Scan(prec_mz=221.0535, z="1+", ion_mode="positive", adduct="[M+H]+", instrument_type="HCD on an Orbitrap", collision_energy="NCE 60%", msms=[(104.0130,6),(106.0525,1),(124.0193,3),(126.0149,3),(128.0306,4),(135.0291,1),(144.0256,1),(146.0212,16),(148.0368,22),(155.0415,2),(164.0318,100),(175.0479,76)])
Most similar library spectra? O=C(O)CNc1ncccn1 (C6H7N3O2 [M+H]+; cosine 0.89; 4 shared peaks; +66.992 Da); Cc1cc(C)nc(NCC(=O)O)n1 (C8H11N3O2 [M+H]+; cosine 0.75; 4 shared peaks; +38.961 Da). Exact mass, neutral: 220.0460. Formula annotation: C8H7F3N2O2. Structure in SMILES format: O=C(O)CNc1ccc(C(F)(F)F)cn1.
